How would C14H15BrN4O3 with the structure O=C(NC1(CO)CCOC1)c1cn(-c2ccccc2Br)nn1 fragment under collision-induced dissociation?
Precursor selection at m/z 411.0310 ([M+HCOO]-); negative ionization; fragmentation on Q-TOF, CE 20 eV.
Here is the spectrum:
S, >30% | 337.019 / 365.027 [C14H14BrN4O3-]
M, 5-30% | 166.051 / 169.960
W, <5% | 195.955 / 313.063 / 338.028
Collision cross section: 185.6
